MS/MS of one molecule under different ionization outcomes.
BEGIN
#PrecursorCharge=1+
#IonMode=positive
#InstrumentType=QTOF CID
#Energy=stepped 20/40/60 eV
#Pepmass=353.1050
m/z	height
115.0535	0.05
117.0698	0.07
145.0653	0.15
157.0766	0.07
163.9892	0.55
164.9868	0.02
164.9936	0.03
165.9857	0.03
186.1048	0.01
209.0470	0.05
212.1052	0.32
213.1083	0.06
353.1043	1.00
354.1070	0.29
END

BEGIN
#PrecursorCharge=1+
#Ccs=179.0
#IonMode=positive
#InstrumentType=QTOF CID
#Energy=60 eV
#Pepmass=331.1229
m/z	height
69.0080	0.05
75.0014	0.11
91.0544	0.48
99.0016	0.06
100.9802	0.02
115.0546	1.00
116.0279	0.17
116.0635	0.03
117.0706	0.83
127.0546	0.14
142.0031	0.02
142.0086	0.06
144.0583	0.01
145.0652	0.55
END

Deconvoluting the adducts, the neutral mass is 330.1158 from 353.1050 as [M+Na]+, 330.1156 from 331.1229 as [M+H]+.
formula	C16H18N4O2S
fragments	from the [M+H]+ precursor, 145.0652 C10H9O+, 117.0706 C9H9+, 116.0279 C3H6N3S+, 115.0546 C9H7+, 91.0544 C7H7+
smiles	CCN(C(=O)Nc1nnc(C)s1)C(C)c1cc2ccccc2o1
